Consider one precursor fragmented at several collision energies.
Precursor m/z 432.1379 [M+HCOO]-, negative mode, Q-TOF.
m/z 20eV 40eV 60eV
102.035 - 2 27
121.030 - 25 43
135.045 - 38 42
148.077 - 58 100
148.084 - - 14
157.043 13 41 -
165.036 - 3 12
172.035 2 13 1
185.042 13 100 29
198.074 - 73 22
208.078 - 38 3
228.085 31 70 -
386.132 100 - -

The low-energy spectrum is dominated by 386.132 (C20H18F2N3O3-), the high-energy spectrum by 148.077 (C9H10NO-).
- Product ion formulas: 386.132 C20H18F2N3O3-, 228.085 C11H12F2NO2-, 208.078 C11H11FNO2-, 198.074 C10H10F2NO-, 185.042 C9H7F2O2-, 165.036 C9H6FO2-, 148.077 C9H10NO-, 135.045 C8H7O2-
- Elemental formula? C20H19F2N3O3
- Structure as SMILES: N#Cc1cccc(CNC(=O)N2CCOC(c3cccc(OC(F)F)c3)C2)c1
